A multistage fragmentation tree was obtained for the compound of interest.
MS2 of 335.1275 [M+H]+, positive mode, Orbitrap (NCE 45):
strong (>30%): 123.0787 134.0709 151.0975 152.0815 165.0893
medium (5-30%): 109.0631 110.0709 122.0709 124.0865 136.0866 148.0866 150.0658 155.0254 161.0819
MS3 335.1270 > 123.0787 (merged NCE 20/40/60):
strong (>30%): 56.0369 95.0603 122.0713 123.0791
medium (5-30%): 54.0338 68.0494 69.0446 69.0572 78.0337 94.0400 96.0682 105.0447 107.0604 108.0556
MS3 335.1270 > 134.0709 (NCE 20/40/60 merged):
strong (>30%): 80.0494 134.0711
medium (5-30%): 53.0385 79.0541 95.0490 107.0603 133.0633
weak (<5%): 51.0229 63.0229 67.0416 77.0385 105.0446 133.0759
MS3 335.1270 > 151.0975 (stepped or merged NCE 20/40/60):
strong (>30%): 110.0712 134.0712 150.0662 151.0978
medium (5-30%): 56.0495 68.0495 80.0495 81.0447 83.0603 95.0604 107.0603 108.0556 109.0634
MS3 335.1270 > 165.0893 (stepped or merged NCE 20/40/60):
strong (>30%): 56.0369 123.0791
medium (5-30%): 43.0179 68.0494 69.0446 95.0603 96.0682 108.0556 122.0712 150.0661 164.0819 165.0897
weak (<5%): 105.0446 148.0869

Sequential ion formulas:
C16H20ClN4O2+ -(C10H11ClNO2)-> C6H9N3+
C16H20ClN4O2+ -(C9H12ClNO2)-> C7H8N3+
C16H20ClN4O2+ -(C9H9ClO2)-> C7H11N4+
1. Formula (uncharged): C16H19ClN4O2
2. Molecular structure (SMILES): Cc1cc(Cl)ccc1OCC(=O)Nc1cn[nH]c1C1CCNC1
